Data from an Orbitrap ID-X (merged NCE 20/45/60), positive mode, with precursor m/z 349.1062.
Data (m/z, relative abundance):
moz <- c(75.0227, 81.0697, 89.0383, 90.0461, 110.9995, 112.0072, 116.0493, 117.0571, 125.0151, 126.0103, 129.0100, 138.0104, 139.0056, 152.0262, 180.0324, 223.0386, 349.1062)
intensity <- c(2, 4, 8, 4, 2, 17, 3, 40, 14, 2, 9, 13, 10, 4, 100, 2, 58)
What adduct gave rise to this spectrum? [M+H]+. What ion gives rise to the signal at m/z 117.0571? C8H7N+. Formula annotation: C16H17ClN4O3. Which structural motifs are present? carboxylic acid, amide, benzene ring, aryl chloride. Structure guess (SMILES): Clc1ccccc1-n1nncc1C(=O)NC1CCC(C(=O)O)CC1.
